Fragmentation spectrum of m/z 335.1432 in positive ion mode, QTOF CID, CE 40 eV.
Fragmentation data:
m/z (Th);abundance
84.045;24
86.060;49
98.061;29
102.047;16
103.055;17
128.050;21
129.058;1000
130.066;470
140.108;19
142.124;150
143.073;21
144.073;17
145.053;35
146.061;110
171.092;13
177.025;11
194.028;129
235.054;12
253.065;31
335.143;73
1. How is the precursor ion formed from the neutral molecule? [M+H]+
2. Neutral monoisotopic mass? 334.1351
3. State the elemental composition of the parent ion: C17H23N2O3S+
4. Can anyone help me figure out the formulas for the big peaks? 194.028 C9H8NO2S+; 142.124 C8H16NO+; 130.066 C9H8N+; 129.058 C9H7N+; 86.060 C4H8NO+
5. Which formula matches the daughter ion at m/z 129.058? C9H7N+
6. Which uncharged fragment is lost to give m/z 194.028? C8H15NO
7. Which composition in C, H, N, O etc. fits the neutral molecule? C17H22N2O3S
8. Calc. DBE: 8
9. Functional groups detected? sulfonamide, benzene ring, pyridine, morpholine
10. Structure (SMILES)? CC(C)CC1COCCN1S(=O)(=O)c1cccc2ncccc12
